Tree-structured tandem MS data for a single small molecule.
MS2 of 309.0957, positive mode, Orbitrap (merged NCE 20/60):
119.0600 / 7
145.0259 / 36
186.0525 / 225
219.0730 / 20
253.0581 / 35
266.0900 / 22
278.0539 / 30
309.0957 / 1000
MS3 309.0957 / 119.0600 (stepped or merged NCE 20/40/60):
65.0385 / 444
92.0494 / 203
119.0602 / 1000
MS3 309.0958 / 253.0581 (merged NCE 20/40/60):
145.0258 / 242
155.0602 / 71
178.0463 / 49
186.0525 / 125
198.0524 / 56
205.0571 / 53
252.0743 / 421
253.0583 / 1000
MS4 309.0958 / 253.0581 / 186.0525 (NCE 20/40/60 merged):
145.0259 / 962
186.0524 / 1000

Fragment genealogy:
C14H12F3N4O+, minus C2H4N2 gives C12H8F3N2O+
Q: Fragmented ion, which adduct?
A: [M+H]+
Q: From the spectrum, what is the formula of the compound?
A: C14H11F3N4O
Q: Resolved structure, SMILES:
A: Cc1n[nH]c(=O)c2nn(-c3cccc(C(F)(F)F)c3)c(C)c12
